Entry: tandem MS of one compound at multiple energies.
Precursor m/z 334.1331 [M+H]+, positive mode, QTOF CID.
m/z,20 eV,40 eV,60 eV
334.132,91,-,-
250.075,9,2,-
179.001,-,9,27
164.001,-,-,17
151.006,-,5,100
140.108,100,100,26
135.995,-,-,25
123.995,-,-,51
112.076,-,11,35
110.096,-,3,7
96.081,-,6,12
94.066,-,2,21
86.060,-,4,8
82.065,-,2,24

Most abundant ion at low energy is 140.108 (C8H14NO+); at high energy it is 151.006 (C7H4ClN2+).
{"fragments": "179.001 C8H4ClN2O+, 151.006 C7H4ClN2+, 140.108 C8H14NO+, 135.995 C7H3ClN+, 123.995 C6H3ClN+, 112.076 C6H10NO+, 96.081 C6H10N+, 94.066 C6H8N+", "formula": "C17H20ClN3O2", "smiles": "N#Cc1ccc(NC(=O)CCN2CCOCC3(CC3)C2)cc1Cl"}
